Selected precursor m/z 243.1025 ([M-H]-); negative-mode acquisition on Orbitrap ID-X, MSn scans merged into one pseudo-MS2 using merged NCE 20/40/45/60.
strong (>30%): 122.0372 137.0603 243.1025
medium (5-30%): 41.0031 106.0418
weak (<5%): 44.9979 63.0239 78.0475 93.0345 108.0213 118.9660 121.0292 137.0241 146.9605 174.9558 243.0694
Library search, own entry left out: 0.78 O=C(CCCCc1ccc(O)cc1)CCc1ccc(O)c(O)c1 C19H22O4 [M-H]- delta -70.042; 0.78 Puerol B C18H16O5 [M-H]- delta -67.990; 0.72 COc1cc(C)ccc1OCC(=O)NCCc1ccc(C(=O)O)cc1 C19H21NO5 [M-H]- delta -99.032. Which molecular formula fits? C15H16O3. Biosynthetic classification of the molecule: Shikimates and Phenylpropanoids / Stilbenoids / Monomeric stilbenes. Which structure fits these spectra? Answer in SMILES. COc1cc(O)cc(CCc2ccccc2O)c1. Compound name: Batatasin IV. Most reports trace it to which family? Dioscoreaceae.
